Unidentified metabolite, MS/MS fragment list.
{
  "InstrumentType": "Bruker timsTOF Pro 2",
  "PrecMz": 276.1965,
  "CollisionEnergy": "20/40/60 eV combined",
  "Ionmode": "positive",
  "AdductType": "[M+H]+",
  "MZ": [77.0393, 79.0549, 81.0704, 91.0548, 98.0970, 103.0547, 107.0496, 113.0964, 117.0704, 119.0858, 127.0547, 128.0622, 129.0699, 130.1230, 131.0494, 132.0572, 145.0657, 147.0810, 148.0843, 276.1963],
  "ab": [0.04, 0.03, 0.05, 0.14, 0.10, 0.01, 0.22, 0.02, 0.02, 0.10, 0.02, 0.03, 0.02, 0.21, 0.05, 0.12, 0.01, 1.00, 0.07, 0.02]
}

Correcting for [M+H]+, the parent compound comes out at 276.1965 - 1.0073 = 275.1892 Da.
There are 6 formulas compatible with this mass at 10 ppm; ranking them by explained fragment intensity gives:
C17H25NO2 +2.5 ppm, 96%
C12H26ClN5 +5.6 ppm, 61%
C10H22FN7O +8.1 ppm, 25%
C14H26FNO3 -1.6 ppm, 17%
Chosen: C17H25NO2. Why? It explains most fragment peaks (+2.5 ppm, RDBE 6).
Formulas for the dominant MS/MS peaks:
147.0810 C10H11O+, loss of C7H15NO
132.0572 C9H8O+, loss of C8H18NO
130.1230 C7H16NO+, loss of C10H10O
119.0858 C9H11+, loss of C8H15NO2
107.0496 C7H7O+, loss of C10H19NO
98.0970 C6H12N+, loss of C11H14O2
91.0548 C7H7+, loss of C10H19NO2; benzyl/tropylium
Matched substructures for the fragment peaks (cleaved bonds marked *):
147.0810 *C1CCCc2c(O)cccc21
132.0572 *CCCc1c(*)cccc1O
130.1230 *NC1CCCC(OC)C1
107.0496 *Cc1c(*)cccc1O
Answer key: 5-[(3-methoxycyclohexyl)amino]-5,6,7,8-tetrahydronaphthalen-1-ol (C17H25NO2); SMILES COC1CCCC(NC2CCCc3c(O)cccc32)C1
